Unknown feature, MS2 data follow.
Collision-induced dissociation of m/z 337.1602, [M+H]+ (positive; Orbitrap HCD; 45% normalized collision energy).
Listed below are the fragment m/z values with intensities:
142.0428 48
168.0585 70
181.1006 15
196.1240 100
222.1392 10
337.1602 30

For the [M+H]+ case the neutral comes to 337.1602 - 1.0073 = 336.1529 Da.
Elemental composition C15H21FN6S (-1.0 ppm, RDBE 8), picked from 25 formulas within 5 ppm.
Assigned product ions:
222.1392 C12H17FN3+, loss of C3H5N3S
196.1240 C10H15FN3+, loss of C5H7N3S
168.0585 C7H10N3S+, loss of C8H12FN3
142.0428 C5H8N3S+, loss of C10H14FN3
Product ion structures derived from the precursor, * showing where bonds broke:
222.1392 *CCN(CC*)c1ncnc(C(C)(C)C)c1F
168.0585 *CCN(CC*)c1nnc(C)s1
What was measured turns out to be Cc1nnc(N2CCN(c3ncnc(C(C)(C)C)c3F)CC2)s1, i.e. C15H21FN6S.
